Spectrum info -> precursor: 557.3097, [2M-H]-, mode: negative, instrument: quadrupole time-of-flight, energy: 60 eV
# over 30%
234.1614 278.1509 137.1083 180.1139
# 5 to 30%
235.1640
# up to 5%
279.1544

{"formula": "C14H21N3O3", "rdbe": "6", "smiles": "CCCn1nc(C)c(C(=O)N2CCC(C(=O)O)C2)c1C"}
